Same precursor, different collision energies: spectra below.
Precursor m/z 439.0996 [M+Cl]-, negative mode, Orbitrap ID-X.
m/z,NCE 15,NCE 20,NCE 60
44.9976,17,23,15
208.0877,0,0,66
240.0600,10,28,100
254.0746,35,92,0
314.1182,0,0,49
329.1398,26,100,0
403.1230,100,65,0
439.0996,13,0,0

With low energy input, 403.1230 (C22H19N4O2S-) is the prominent product ion; with high energy input, 240.0600 (C13H10N3S-) is.
1. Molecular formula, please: C22H20N4O2S
2. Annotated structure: COc1ccc(NC(=O)CSc2cc(C)nc3c(-c4ccccc4)cnn23)cc1
